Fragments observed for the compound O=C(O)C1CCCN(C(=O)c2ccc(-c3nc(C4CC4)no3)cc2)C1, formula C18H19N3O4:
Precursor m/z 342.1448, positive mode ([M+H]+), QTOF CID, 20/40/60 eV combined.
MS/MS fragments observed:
76.0312	27	C6H4+
84.0811	26	C5H10N+
103.0180	44	C7H3O+
104.0260	462
112.0762	28	C6H10NO+
132.0211	163
140.0501	31	C10H6N+
213.0667	999	C12H9N2O2+
296.1405	85	C17H18N3O2+
324.1354	206	C18H18N3O3+
342.1454	298	C18H20N3O4+
Collision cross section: 186.2
